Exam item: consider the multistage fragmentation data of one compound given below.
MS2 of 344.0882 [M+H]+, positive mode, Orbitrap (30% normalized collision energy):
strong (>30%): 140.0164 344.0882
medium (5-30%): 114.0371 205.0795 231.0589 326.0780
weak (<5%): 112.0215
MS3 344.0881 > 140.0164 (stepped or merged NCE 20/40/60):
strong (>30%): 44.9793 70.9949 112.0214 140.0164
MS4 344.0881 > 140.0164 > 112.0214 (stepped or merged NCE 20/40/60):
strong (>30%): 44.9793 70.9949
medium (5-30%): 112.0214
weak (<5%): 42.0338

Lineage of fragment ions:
C17H18N3OS2+ -(C11H12N2S)-> C6H6NOS+ -(CO)-> C5H6NS+
Q: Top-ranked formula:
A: C17H17N3OS2
Q: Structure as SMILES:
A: Cc1ccc(-c2nc(NC(=O)c3sc(C)nc3C)sc2C)cc1
